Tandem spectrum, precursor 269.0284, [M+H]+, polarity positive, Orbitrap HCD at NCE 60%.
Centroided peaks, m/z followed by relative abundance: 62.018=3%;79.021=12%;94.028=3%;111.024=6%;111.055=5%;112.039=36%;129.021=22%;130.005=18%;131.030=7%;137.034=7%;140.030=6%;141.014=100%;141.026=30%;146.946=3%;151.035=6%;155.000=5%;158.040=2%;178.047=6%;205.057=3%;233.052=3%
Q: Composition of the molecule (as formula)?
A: C12H7ClF2N2O
Q: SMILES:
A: O=C(Nc1ccc(Cl)nc1)c1ccc(F)c(F)c1
